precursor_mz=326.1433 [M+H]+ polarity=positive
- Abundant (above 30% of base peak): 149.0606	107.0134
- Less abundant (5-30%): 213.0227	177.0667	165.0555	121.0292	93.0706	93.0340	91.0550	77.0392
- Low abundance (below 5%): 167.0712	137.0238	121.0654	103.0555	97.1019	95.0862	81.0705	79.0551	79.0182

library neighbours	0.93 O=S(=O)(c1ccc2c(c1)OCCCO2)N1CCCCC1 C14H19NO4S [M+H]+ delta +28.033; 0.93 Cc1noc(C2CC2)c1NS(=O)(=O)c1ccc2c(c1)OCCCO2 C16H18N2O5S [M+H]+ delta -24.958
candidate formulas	C11H18F3N5O3 (-0.5 ppm), C16H23NO4S (+3.8 ppm), C13H19N5O5 (-8.0 ppm); 36 CHNOPSFCl formulas within 10 ppm
formula	C16H23NO4S
diagnostic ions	77.0392 = phenyl
smiles	O=S(=O)(NCC1CCCCC1)c1ccc2c(c1)OCCCO2
instrument	Bruker timsTOF Pro 2
collision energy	40 eV
